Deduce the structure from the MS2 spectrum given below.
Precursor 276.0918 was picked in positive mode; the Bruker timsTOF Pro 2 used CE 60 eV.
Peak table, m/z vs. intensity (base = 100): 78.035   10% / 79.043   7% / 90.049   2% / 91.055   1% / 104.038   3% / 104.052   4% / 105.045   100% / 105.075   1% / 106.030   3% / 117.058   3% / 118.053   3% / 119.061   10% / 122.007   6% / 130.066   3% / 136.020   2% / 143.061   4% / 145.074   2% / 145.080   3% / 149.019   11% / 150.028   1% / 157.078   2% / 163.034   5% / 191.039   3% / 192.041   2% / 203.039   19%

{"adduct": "[M+H]+", "formula": "C12H13N5OS", "rdbe": "9", "groups": "amide; thioether; pyridine", "smiles": "C=CCn1c(SCC(N)=O)nnc1-c1ccncc1"}
